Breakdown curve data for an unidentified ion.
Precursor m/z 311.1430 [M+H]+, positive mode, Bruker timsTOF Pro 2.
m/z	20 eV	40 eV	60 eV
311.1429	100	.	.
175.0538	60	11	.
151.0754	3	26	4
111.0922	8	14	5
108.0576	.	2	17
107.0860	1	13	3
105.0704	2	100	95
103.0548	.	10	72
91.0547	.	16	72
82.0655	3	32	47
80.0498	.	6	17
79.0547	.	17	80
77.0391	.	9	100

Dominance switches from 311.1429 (C15H23N2O3S+) to 77.0391 (C6H5+) across the collision energy range.
From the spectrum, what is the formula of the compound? C15H22N2O3S
Report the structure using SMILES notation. COc1cc(C)cc(C)c1S(=O)(=O)N1CCC2CNCC21
